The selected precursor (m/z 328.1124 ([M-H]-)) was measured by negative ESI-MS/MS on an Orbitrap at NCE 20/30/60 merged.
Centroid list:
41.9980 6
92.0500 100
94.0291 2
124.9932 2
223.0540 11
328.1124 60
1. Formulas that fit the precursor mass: C17H19N3O2S (-0.4 ppm), C10H19N9S2 (-2.5 ppm), C10H16FN9OS (+4.3 ppm); 26 CHNOPSFCl formulas within 5 ppm
2. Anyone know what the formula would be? C17H19N3O2S
3. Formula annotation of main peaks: 223.0540 C10H11N2O2S-, 92.0500 C6H6N-, 41.9980 CNO-
4. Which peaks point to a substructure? 41.9980 = cyanate
5. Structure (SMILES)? O=C(NCCc1ccncc1)c1ccc(OC2CCSC2)nc1
6. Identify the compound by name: N-(2-(pyridin-4-yl)ethyl)-6-((tetrahydrothiophen-3-yl)oxy)nicotinamide
